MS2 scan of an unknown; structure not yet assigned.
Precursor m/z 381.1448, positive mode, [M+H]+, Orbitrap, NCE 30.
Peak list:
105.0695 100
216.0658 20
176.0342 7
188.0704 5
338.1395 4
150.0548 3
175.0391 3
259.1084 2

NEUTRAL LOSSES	CHNO (isocyanic acid) to 338.1395
FORMULA	C21H20N2O5
SMILES	CC1=C(C(=O)OCCc2ccccc2)C(c2ccc3c(c2)OCO3)NC(=O)N1
